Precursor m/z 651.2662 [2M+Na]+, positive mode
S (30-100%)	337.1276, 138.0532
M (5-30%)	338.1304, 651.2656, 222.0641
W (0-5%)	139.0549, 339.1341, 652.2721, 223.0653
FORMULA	C16H18N4O3
PRECURSOR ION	C32H36N8NaO6+
FRAGMENTS	337.1276 C16H18N4NaO3+; 222.0641 C11H9N3NaO+; 138.0532 C5H9NNaO2+
GROUPS	carboxylic acid, urea, benzene ring, pyrrolidine, pyrazole
SMILES	Cn1cc(-c2ccccc2)c(NC(=O)N2CCC(C(=O)O)C2)n1
INSTRUMENT	Bruker timsTOF Pro 2
COLLISION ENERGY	20/40/60 eV combined
CCS	254.8
